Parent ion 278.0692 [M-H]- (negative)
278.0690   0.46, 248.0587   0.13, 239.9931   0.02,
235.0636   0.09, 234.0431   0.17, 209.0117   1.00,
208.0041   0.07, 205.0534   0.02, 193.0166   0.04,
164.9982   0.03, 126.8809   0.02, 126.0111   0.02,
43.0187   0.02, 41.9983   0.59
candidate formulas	C9H12F3N5S (-0.3 ppm), C7H15F2NO8 (-0.3 ppm), C14H9N5O2 (+3.1 ppm), C13H14ClN3O2 (-3.5 ppm), C6H13F4N5OS (-4.4 ppm); 17 CHNOPSFCl formulas within 5 ppm
formula	C13H14ClN3O2
fragments	248.0587 C12H11ClN3O-, 234.0431 C11H9ClN3O-, 41.9983 CNO-
diagnostic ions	41.9983 = cyanate
rdbe	8
class	Benzene and substituted derivatives / Halobenzenes
groups	urea, benzene ring, morpholine, aryl chloride
smiles	O=C1N=C(N2CCOCC2)CN1c1ccc(Cl)cc1
name	Imepitoin
instrument	Orbitrap ID-X
collision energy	NCE 30%
